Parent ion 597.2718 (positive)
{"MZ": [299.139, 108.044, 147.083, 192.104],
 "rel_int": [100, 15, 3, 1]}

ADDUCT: [2M+H]+
FORMULA: C17H18N2O3
GROUPS: amide; methoxy; benzene ring; pyridine
SMILES: COc1ccc2c(c1)C(C(=O)NCc1ccc(O)nc1)CC2
INSTRUMENT: Bruker timsTOF Pro 2
COLLISION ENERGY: 20/40/60 eV combined
CCS: 226.1
